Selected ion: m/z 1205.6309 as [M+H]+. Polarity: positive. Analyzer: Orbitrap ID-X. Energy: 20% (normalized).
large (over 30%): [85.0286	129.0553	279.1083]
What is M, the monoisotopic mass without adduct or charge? 1204.6241
Assigned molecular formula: C59H96O25
Ontology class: Prenol lipids
Predicted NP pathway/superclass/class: Terpenoids / Triterpenoids
Annotated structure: O=C(OC1OC(COC2OC(CO)C(OC3OC(C)C(O)C(O)C3O)C(O)C2O)C(O)C(O)C1O)C12CCC(C)(C)CC1C1=CCC3C4(C)CCC(OC5OCC(O)C(O)C5OC5OC(C)C(O)C(O)C5O)C(C)(C)C4CCC3(C)C1(C)CC2
Q: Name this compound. Hederasaponin B
Name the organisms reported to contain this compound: Hedera helix, Eleutherococcus senticosus and others
